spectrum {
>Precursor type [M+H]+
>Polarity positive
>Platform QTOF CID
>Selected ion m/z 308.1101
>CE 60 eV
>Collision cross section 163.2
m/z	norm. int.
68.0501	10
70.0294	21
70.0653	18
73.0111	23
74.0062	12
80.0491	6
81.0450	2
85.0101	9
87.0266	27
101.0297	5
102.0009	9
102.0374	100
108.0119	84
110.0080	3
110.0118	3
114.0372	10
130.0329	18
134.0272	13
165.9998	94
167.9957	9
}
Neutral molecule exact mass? 307.1024
Precursor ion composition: C11H22N3O3S2+
The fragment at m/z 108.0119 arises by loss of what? C9H16N2OS
Give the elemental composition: C11H21N3O3S2
DBE: 3
Functional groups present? amide; sulfonamide; thioether; pyrrolidine
Give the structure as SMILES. CN(C)S(=O)(=O)N1CCCC1C(=O)N1CCSCC1
